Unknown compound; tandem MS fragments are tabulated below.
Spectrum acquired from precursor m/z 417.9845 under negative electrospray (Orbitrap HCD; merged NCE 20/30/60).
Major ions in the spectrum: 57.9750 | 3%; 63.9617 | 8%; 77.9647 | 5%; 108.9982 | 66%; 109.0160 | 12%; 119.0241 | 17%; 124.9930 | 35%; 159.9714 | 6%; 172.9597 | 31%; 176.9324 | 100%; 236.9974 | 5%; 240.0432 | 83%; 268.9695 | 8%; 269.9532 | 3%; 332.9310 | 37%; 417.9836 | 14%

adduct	[M-H]-
formula	C15H15Cl2N3O3S2
rdbe	9
class	Organosulfur compounds > Thioethers > Aryl thioethers
smiles	CCCNC(=O)NS(=O)(=O)c1cnccc1Sc1ccc(Cl)c(Cl)c1
name	1-[[4-[(3,4-dichlorophenyl)thio]-3-pyridinyl]sulfonyl]-3-propylurea
